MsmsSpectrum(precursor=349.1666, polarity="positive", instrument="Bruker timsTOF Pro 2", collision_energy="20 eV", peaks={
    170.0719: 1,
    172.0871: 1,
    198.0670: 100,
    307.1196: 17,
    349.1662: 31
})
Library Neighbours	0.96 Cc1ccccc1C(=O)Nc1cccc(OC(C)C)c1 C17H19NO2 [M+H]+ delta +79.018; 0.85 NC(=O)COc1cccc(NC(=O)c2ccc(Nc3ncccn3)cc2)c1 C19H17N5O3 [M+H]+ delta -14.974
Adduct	[M+H]+
Neutral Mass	348.1586
Formula	C20H20N4O2
Fragments	307.1196 C17H15N4O2+, 198.0670 C11H8N3O+
Neutral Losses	C3H6 (propene) to 307.1196
Smiles	CC(C)Oc1cccc(NC(=O)c2cccc(Nc3ncccn3)c2)c1
